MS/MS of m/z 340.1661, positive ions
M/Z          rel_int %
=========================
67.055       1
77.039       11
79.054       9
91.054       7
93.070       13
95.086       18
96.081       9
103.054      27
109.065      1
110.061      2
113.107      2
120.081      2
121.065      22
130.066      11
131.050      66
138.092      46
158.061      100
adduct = [M+H]+
formula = C19H21N3O3
smiles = O=C1CC2(NC(=O)Cc3cc4ccccc4c(=O)[nH]3)CCCCC2N1
instrument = Bruker timsTOF Pro 2
collision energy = 60 eV
ccs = 175.0
